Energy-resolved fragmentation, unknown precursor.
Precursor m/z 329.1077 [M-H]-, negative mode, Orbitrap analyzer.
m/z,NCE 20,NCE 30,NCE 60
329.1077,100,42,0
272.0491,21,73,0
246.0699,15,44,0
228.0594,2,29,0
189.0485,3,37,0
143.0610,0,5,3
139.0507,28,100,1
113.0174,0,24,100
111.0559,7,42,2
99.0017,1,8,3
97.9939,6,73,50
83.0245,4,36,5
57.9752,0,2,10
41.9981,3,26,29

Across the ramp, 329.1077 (C16H17N4O2S-) is the base peak at the low end and 113.0174 (C4H5N2S-) at the high end.
1. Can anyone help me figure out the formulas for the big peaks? 272.0491 C13H10N3O2S-; 246.0699 C12H12N3OS-; 228.0594 C12H10N3S-; 189.0485 C10H9N2S-; 139.0507 C6H7N2O2-; 113.0174 C4H5N2S-; 111.0559 C5H7N2O-; 97.9939 C3H2N2S-
2. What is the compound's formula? C16H18N4O2S
3. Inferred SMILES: C=CCNC(=O)CNC(=O)c1cccc(-n2ccnc2SC)c1
